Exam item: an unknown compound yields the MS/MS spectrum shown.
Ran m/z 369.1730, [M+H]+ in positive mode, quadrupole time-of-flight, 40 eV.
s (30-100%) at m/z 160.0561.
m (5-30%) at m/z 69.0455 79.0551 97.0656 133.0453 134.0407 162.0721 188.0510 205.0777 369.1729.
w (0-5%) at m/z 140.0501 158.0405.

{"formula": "C20H21FN4O2", "smiles": "N#Cc1cc(F)cc(C2(C(=O)NC3CC(Cn4ccnc4)CC3O)CC2)c1"}
